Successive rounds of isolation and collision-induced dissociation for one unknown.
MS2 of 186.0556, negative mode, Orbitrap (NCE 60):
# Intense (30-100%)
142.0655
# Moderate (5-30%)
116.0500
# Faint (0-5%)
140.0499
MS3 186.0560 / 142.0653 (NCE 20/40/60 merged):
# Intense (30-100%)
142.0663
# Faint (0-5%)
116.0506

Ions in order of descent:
C11H8NO2-, minus CO2 gives C10H8N-
Precursor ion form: [M-H]-
Chemical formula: C11H9NO2
Class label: Indoles and derivatives
Name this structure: 3-Indoleacrylic acid
Annotation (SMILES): O=C(O)C=Cc1c[nH]c2ccccc12
